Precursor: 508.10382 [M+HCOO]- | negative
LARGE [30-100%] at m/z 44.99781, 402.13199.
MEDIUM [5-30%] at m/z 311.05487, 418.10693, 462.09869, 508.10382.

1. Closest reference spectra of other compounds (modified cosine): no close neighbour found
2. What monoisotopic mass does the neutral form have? 463.1061
3. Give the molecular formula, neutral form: C24H19BFNO5S
4. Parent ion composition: C25H20BFNO7S-
5. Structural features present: imide, thioether, benzene ring, aryl fluoride
6. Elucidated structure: O=C1SC(=Cc2ccc(OCc3cccc(B(O)O)c3)cc2)C(=O)N1Cc1ccc(F)cc1
7. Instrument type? Orbitrap ID-X
8. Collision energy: NCE 15%
